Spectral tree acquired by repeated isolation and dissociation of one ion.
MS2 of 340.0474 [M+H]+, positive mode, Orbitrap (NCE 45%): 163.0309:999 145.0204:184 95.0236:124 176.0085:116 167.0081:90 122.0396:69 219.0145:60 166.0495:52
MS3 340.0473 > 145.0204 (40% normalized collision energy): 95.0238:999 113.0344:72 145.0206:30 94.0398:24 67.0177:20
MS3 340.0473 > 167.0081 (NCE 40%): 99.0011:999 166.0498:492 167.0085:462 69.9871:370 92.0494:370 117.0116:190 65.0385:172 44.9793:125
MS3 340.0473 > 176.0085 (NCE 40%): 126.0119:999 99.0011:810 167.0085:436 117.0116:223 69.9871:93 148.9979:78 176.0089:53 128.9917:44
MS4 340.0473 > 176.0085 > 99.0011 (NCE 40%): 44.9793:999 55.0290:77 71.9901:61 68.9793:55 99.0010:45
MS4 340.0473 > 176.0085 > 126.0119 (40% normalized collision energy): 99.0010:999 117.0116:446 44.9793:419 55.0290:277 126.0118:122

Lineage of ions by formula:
C13H9F3N5OS+ -(C8H6FN3S)-> C5H3F2N2O+
1. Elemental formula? C13H8F3N5OS
2. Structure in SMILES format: O=C(Nc1nc(-c2ccc(F)cc2)ns1)c1ccn(C(F)F)n1
